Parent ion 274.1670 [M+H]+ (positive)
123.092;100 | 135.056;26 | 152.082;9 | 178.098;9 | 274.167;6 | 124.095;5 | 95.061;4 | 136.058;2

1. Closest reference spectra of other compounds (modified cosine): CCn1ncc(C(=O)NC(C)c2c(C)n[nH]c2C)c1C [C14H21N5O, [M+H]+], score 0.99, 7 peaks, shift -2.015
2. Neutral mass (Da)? 273.1590
3. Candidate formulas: C11H20FN5O2 (-1.4 ppm), C14H19N5O (+2.8 ppm), C13H24ClN3O (-3.9 ppm), C9H19F4N5 (+7.6 ppm), C11H23N5OS (-9.5 ppm); 10 CHNOPSFCl formulas within 10 ppm
4. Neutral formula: C14H19N5O
5. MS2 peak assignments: 178.098 C9H12N3O+, 152.082 C7H10N3O+, 135.056 C7H7N2O+, 123.092 C7H11N2+, 95.061 C5H7N2+
6. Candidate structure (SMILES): CCn1cc(C(C)NC(=O)c2cc3n(n2)CCC3)cn1
7. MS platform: Bruker timsTOF Pro 2
8. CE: 20 eV
9. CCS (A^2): 174.2
